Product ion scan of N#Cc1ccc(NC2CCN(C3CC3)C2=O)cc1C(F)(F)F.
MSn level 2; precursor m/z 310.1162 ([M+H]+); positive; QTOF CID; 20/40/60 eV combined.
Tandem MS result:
strong (>30%): 70.066
medium (5-30%): 310.117 225.064 155.061 199.049 156.068 205.057 282.121 170.022
weak (<5%): 290.112 197.033 227.078 292.107 167.041
